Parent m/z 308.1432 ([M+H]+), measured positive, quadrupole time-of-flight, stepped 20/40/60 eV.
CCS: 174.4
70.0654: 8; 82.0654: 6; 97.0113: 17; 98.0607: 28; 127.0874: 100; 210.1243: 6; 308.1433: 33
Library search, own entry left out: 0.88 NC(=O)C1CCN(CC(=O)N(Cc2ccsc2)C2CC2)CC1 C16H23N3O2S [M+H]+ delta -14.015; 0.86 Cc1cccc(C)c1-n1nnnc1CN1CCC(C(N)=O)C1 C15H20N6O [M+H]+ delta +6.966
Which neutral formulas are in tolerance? C15H21N3O2S (+1.5 ppm), C10H16F3N7O (-3.0 ppm), C13H26NO3PS (-3.8 ppm), C12H19F2N3O4 (+5.1 ppm), C17H19F2NO2 (-8.0 ppm); 31 CHNOPSFCl formulas within 10 ppm
Which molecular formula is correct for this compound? C15H21N3O2S
Main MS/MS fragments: 210.1243 C10H16N3O2+, 127.0874 C6H11N2O+, 98.0607 C5H8NO+, 97.0113 C5H5S+, 82.0654 C5H8N+, 70.0654 C4H8N+
Which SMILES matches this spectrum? NC(=O)C1CCN(CC(=O)N(Cc2ccsc2)C2CC2)C1
